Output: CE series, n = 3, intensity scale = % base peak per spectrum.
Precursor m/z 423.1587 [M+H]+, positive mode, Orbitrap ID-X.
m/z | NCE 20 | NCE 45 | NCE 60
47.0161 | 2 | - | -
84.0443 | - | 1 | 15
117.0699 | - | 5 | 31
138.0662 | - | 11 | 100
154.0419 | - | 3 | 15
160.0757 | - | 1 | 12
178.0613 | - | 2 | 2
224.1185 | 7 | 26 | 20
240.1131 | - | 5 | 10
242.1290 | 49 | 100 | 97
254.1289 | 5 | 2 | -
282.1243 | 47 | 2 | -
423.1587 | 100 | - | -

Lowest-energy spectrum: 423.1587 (C23H24ClN4O2+) on top. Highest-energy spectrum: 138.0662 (C6H8N3O+) on top.
1. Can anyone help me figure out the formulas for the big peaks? 282.1243 C16H16N3O2+, 242.1290 C14H16N3O+, 240.1131 C14H14N3O+, 224.1185 C14H14N3+, 154.0419 C8H9ClN+, 138.0662 C6H8N3O+, 117.0699 C9H9+
2. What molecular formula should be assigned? C23H23ClN4O2
3. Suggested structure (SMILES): Cc1ccc(NC(=O)COc2cc(C)nc(N3CCc4ccccc4C3)n2)c(Cl)c1
